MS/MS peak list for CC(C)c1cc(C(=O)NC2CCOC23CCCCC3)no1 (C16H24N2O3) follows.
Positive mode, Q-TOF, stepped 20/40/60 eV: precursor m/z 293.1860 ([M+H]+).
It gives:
77.039/20 C6H5+|79.055/31 C6H7+|91.055/12 C7H7+|93.070/45 C7H9+|95.086/16 C7H11+
121.102/100 C9H13+|138.056/68 C7H8NO2+|139.113/23 C9H15O+|155.082/82 C7H11N2O2+|156.080/8
275.176/7 C16H23N2O2+|293.187/13 C16H25N2O3+
CCS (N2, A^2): 173.0
